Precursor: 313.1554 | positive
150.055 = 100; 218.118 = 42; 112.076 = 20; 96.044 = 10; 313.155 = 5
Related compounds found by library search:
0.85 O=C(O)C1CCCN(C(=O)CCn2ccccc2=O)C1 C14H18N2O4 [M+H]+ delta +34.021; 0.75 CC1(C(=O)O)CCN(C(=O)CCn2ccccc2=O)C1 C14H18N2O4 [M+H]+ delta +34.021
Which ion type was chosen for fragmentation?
[M+H]+
Formula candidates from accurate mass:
C9H22FN6O3P (+2.0 ppm), C18H20N2O3 (+2.3 ppm), C15H27ClF2S (-2.8 ppm), C8H21FN8O2S (-3.5 ppm), C15H24ClF3O (+4.3 ppm); 18 CHNOPSFCl formulas within 5 ppm
Candidate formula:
C18H20N2O3
Formula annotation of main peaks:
218.118 C13H16NO2+, 150.055 C8H8NO2+, 112.076 C6H10NO+, 96.044 C5H6NO+
Proposed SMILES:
CC1CN(C(=O)CCn2ccccc2=O)Cc2ccccc2O1
Which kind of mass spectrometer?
Orbitrap ID-X
Which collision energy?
NCE 20
